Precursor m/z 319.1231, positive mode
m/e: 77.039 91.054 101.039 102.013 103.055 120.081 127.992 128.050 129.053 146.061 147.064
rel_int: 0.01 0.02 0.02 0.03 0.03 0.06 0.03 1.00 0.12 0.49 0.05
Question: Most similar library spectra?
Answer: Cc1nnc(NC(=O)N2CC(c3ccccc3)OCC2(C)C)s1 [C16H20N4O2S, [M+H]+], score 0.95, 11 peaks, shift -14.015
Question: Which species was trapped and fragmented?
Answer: [M+H]+
Question: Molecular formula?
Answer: C15H18N4O2S
Question: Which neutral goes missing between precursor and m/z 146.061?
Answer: C6H11N3OS
Question: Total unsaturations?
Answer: 9
Question: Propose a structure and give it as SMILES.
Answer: CC1(C)COC(c2ccccc2)CN1C(=O)Nc1nncs1
Question: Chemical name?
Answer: 5,5-dimethyl-2-phenyl-N-(1,3,4-thiadiazol-2-yl)morpholine-4-carboxamide
Question: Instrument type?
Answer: Bruker timsTOF Pro 2
Question: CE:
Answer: 40 eV
Question: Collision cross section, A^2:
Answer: 166.0
